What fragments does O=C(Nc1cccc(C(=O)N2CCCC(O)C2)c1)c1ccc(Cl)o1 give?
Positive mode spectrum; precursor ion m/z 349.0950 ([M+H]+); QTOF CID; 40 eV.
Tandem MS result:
+++ above 30% of base peak at m/z 184.0402 [C11H6NO2+] 212.0347 [C12H6NO3+] 220.0164 [C11H7ClNO2+] 248.0113 [C12H7ClNO3+].
++ 5-30% at m/z 84.0807 [C5H10N+] 128.9741 [C5H2ClO2+] 156.0447 [C10H6NO+] 157.0519 164.0268 185.0462 192.0215 [C10H7ClNO+].
+ below 5% at m/z 149.0154.
